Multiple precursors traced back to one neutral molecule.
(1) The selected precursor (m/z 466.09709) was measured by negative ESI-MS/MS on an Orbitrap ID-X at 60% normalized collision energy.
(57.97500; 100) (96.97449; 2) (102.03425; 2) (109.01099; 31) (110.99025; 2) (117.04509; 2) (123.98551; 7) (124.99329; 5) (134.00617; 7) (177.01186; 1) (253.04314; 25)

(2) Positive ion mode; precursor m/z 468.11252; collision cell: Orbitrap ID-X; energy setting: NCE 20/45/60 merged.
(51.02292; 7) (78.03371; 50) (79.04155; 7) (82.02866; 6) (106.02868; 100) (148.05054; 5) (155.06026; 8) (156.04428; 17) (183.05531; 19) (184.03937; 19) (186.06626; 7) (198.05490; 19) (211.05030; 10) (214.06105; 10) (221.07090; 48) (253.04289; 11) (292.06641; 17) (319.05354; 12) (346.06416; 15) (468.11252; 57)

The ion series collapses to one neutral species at 467.1044 from 466.09709 as [M-H]-, 467.1052 from 468.11252 as [M+H]+.
Formula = C25H17N5O3S
Fragments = from the [M-H]- precursor, 253.04314 C14H9N2OS-; 123.98551 C5H2NOS-
Smiles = O=C(NN=Cc1ccc(Sc2nc3ccccc3c(=O)n2-c2ccccc2)o1)c1ccncc1
Name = N'-({5-[(4-oxo-3-phenyl-3,4-dihydro-2-quinazolinyl)sulfanyl]-2-furyl}methylene)isonicotinohydrazide
